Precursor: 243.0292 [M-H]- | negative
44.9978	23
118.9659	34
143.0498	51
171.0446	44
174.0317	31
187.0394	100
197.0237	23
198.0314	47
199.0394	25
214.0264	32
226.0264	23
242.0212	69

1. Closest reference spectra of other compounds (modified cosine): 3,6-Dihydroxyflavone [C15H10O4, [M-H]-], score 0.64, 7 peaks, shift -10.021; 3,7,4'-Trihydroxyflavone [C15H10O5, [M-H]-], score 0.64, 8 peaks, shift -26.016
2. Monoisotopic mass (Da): 244.0372
3. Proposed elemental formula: C13H8O5
4. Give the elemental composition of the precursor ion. C13H7O5-
5. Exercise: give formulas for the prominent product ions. 226.0264 C13H6O4-, 199.0394 C12H7O3-, 198.0314 C12H6O3-, 197.0237 C12H5O3-
6. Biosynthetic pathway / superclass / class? Shikimates and Phenylpropanoids > Coumarins
7. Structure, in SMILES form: O=c1oc2cc(O)ccc2c2cc(O)c(O)cc12
8. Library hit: Urolithin C
9. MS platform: Orbitrap ID-X
10. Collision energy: 60% (normalized)
